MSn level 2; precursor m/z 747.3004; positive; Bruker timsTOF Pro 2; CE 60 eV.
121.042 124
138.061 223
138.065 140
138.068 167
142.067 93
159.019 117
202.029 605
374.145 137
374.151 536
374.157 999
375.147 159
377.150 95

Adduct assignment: [2M+H]+
What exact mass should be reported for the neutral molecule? 373.1460
Determine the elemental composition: C19H23N3O3S
Composition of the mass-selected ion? C38H47N6O6S2+
Exercise: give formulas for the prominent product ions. 142.067 C10H8N+
Proposed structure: CC1(C)CCc2ccccc2C(NC(=O)c2ccnc(S(N)(=O)=O)c2)C1
